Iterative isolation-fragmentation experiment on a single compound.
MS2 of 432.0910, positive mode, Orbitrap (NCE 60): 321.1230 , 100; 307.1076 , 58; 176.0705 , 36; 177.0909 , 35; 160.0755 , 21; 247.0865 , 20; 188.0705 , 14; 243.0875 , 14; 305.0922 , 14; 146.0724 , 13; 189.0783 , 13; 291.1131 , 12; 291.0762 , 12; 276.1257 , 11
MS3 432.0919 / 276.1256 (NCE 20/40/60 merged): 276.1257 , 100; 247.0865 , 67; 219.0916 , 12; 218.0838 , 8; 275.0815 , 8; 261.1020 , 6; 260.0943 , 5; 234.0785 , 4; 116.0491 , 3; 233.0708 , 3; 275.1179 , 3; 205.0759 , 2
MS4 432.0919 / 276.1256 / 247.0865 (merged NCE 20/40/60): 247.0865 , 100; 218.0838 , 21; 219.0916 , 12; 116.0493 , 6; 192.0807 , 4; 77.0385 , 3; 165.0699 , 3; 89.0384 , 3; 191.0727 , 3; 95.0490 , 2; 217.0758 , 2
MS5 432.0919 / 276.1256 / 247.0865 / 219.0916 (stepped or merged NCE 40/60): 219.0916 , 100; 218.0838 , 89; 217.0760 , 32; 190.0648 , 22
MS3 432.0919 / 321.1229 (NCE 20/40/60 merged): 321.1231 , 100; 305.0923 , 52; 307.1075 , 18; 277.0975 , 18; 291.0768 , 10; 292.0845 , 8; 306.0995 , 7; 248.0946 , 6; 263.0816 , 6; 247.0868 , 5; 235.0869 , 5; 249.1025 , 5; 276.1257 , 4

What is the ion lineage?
C20H23BrN3O3+, minus C2H7BrNO2 gives C18H16N2O+, minus C2H5 gives C16H11N2O+, minus CO gives C15H11N2+
C20H23BrN3O3+, minus CH6BrN gives C19H17N2O3+
- Precursor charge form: [M+H]+
- What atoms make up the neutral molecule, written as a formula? C20H22BrN3O3
- Connectivity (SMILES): CNC(=O)N1N=C(c2ccc(Br)cc2)c2cc(OC)c(OC)cc2CC1C
